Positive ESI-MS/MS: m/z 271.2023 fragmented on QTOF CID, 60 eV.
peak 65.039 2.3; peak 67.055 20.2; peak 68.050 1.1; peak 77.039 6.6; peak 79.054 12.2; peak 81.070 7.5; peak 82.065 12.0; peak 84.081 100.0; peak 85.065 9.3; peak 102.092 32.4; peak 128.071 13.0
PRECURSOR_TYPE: [M+H]+
Deduce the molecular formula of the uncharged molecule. C14H26N2O3
Exercise: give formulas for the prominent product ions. 128.071 C6H10NO2+; 102.092 C5H12NO+; 85.065 C5H9O+; 84.081 C5H10N+; 82.065 C5H8N+; 81.070 C6H9+; 79.054 C6H7+; 67.055 C5H7+
Functional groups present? alcohol, urea, pyrrolidine
Tentative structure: CCOC1CC(CCNC(=O)N2CCCC2CO)C1
Name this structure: (2S)-N-[2-(3-ethoxycyclobutyl)ethyl]-2-(hydroxymethyl)pyrrolidine-1-carboxamide
